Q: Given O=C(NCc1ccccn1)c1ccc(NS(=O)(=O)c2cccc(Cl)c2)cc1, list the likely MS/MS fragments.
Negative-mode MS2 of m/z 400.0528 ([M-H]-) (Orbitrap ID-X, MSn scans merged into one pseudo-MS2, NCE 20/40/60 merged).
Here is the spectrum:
mass/charge: 41.9983,92.0505,94.0299,122.0246,202.0427,226.0979,266.0045,400.0526
I: 17.7,64.6,21.5,10.0,35.5,32.2,15.3,100.0
ann: CNO-,C6H6N-,-,-,-,C13H12N3O-,C12H9ClNO2S-,C19H15ClN3O3S-
